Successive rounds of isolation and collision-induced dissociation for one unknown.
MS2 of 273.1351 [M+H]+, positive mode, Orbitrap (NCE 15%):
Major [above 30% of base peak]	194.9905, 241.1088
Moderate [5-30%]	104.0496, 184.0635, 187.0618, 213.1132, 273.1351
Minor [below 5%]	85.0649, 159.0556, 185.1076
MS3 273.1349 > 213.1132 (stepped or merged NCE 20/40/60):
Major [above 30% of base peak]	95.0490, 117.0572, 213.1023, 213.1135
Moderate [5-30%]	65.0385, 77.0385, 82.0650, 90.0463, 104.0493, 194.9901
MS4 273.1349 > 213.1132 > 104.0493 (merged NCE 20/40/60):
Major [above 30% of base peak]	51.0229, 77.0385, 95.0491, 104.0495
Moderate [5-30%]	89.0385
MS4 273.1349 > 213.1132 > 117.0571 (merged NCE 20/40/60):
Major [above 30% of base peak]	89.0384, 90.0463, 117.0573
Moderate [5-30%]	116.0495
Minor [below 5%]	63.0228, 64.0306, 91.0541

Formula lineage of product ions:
C14H17N4O2+ -(C2H4O2)-> C12H13N4+
State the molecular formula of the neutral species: C14H16N4O2. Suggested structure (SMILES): c1ccccc1-n1cc(NC(=O)C(OC)C2CC2)nn1.
